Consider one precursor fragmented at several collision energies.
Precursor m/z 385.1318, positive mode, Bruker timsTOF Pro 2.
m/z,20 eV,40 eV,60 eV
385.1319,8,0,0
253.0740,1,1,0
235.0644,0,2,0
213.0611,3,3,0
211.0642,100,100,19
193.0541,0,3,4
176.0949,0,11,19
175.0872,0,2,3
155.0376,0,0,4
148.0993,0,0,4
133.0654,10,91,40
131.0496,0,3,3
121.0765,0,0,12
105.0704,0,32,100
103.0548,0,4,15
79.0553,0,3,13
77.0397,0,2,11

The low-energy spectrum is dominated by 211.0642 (C10H12ClN2O+), the high-energy spectrum by 105.0704 (C8H9+).
adduct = [M+H]+
fragments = 211.0642 C10H12ClN2O+, 176.0949 C10H12N2O+, 133.0654 C9H9O+, 105.0704 C8H9+, 103.0548 C8H7+, 79.0553 C6H7+, 77.0397 C6H5+
formula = C21H21ClN2O3
smiles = O=C(CC1CCOc2ccccc21)Nc1cc(N2CCCC2=O)ccc1Cl
name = N-[2-chloro-5-(2-oxopyrrolidin-1-yl)phenyl]-2-(3,4-dihydro-2H-1-benzopyran-4-yl)acetamide
